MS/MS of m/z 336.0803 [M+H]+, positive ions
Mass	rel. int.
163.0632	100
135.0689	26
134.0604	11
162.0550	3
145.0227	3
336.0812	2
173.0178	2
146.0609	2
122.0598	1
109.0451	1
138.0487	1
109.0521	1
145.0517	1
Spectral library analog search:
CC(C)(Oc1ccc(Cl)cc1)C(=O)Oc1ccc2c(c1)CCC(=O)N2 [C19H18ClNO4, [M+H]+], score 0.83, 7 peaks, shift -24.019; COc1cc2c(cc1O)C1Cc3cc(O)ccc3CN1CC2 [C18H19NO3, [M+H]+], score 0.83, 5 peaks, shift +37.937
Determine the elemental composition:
C17H15ClFNO3
Give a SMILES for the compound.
O=C1CCc2ccc(OCCOc3ccc(F)cc3Cl)cc2N1
Identified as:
7-[2-(2-chloro-4-fluorophenoxy)ethoxy]-1,2,3,4-tetrahydroquinolin-2-one
Instrument:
Bruker timsTOF Pro 2
Energy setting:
40 eV
CCS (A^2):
243.5
